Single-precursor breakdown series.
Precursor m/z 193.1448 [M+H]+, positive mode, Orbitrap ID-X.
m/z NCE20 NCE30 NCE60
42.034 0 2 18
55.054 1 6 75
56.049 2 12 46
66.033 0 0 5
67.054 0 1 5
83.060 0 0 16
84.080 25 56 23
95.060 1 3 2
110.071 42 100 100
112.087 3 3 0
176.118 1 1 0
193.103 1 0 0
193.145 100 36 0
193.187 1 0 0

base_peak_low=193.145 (C10H17N4+); base_peak_high=110.071 (C5H8N3+)
- Candidate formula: C10H16N4
- What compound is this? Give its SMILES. Cc1cc(NC2CCNCC2)ncn1
- Which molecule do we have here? 6-methyl-N-(piperidin-4-yl)pyrimidin-4-amine
